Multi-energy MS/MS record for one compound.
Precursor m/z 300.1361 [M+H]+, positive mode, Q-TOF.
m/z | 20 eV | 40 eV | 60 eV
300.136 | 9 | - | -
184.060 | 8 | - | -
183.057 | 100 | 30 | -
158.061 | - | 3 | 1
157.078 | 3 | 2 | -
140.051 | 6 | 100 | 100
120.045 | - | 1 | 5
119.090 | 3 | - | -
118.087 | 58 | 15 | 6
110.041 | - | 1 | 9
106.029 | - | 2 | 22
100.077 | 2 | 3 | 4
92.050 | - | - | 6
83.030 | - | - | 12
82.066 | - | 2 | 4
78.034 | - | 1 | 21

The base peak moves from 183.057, C8H8FN2O2+, at the lowest energy to 140.051, C7H7FNO+, at the highest.
Annotate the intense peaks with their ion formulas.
183.057 C8H8FN2O2+; 140.051 C7H7FNO+; 118.087 C5H12NO2+; 78.034 C5H4N+
State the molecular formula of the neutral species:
C13H18FN3O4
Write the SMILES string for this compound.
Fc1c(OC)ccnc1CNC(=O)N1CC(O)CC1CO
Proposed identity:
(2S,4R)-N-[(3-fluoro-4-methoxypyridin-2-yl)methyl]-4-hydroxy-2-(hydroxymethyl)pyrrolidine-1-carboxamide
